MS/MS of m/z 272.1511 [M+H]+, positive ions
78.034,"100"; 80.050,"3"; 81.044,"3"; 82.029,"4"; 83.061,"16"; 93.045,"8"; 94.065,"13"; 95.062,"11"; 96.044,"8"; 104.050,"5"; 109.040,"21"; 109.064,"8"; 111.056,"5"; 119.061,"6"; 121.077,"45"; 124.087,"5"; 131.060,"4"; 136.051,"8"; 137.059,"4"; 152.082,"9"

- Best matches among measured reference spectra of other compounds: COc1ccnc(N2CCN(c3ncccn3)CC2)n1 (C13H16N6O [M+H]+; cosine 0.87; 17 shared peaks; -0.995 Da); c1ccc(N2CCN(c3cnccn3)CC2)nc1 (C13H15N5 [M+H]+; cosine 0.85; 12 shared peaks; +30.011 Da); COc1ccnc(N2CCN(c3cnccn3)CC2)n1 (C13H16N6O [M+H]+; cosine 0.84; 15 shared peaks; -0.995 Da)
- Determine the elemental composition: C14H17N5O
- Top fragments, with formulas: 121.077 C7H9N2+; 109.040 C5H5N2O+; 78.034 C5H4N+
- Molecular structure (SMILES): COc1ccnc(N2CCN(c3ccccn3)CC2)n1
- MS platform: Bruker timsTOF Pro 2
- Which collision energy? 60 eV
- CCS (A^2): 163.1
